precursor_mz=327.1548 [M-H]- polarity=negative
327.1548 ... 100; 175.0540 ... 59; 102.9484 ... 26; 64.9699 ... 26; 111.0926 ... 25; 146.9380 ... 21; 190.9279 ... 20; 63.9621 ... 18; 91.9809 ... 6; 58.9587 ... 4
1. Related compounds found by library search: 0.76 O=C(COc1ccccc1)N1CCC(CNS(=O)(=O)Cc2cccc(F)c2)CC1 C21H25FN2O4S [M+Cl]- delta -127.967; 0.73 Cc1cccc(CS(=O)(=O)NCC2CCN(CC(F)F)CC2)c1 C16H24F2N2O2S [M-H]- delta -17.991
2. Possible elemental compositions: C16H25FN2O2S (0.0 ppm), C17H29O2PS (-1.6 ppm), C18H29ClOS (-2.1 ppm), C11H26ClFN6S (+2.6 ppm), C13H26F2N2O3S (-3.5 ppm); 20 CHNOPSFCl formulas within 5 ppm
3. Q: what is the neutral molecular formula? C16H25FN2O2S
4. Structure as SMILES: CC(C)N1CCC(CNS(=O)(=O)Cc2ccc(F)cc2)CC1
5. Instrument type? Orbitrap ID-X
6. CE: merged NCE 20/45/60
